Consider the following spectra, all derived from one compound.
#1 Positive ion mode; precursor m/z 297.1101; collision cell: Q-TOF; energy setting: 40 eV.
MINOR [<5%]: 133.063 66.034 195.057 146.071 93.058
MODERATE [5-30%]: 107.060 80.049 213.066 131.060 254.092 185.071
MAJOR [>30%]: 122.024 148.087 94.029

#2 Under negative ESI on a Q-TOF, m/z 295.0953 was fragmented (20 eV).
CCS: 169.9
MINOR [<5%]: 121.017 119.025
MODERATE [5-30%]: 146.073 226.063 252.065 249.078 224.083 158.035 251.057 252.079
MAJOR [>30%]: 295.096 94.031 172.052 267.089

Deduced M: 296.1028 from 297.1101 as [M+H]+; 296.1026 from 295.0953 as [M-H]-.
FORMULA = C14H12N6O2
FRAGMENTS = from the [M+H]+ precursor, 213.066 C12H9N2O2+; 185.071 C11H9N2O+; 122.024 C6H4NO2+; 94.029 C5H4NO+; 80.049 C5H6N+
SMILES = Cc1nnnn1-c1cccc(NC(=O)c2ccc(=O)[nH]c2)c1
